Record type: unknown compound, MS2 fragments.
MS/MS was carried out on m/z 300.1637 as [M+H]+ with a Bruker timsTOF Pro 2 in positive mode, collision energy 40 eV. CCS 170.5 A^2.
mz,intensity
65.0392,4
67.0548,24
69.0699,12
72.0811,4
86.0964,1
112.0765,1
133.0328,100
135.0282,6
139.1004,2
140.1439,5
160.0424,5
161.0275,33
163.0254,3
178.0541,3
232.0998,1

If [M+H]+ is correct, the neutral compound is 300.1637 - 1.0073 = 299.1564 Da.
Filtering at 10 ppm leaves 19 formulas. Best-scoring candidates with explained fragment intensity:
C13H19F2N5O +2.2 ppm, 77%
C15H25NO3S +3.0 ppm, 98%
C13H22FN5S -5.3 ppm, 78%
C10H26ClN5OS +5.9 ppm, 79%
C16H18FN5 +6.0 ppm, 93%
Best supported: C15H25NO3S, mass error +3.0 ppm, RDBE 4.
Observed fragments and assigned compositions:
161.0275 C6H9O3S+, loss of C9H17N
160.0424 C6H10NO2S+, loss of C9H16O
140.1439 C9H18N+, loss of C6H8O3S
133.0328 C5H9O2S+, loss of C10H17NO
72.0811 C4H10N+, loss of C11H16O3S
69.0699 C5H9+, loss of C10H17NO3S
67.0548 C5H7+, loss of C10H19NO3S
65.0392 C5H5+, loss of C10H21NO3S
Product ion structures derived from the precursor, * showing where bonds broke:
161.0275 *C(=O)C1CCS(=O)(=O)CC1
140.1439 *N(CC1CCC1)CC1CC1
133.0328 *C1CCS(=O)(=O)CC1
72.0811 *N(*)CC1CC1
Candidate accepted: O=C(C1CCS(=O)(=O)CC1)N(CC1CCC1)CC1CC1, C15H25NO3S.
